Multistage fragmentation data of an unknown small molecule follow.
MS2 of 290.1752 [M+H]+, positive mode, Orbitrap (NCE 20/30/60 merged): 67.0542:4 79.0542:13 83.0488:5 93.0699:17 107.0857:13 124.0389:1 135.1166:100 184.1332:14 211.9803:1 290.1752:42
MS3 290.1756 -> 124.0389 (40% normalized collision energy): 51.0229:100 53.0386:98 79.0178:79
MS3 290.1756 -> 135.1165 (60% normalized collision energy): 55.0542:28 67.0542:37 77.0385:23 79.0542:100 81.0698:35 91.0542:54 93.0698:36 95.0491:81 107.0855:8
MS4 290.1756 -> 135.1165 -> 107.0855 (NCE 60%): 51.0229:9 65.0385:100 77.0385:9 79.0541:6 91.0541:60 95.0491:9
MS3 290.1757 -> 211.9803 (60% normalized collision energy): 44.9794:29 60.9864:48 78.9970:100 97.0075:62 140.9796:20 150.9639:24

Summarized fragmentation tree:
C17H24NO3+ -(C11H18O)-> C6H6NO2+
C17H24NO3+ -(C7H9NO3)-> C10H15+ -(C2H4)-> C8H11+
Based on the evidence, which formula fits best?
C17H23NO3
Any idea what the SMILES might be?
COCc1ccc(C(=O)NC23CC4CC(CC(C4)C2)C3)o1
